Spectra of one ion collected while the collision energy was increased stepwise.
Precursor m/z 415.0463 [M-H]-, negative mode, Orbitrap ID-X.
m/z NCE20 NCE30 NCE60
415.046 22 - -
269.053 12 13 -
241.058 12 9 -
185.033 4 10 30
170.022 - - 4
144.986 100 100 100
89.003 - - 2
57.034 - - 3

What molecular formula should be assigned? C18H13ClF4N2O3
Q: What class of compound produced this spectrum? Benzenoids > Benzene and substituted derivatives > Trifluoromethylbenzenes
Give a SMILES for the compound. CC(O)(COc1ccc(Cl)c(F)c1)C(=O)Nc1ccc(C#N)c(C(F)(F)F)c1
Exam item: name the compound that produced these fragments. S-23
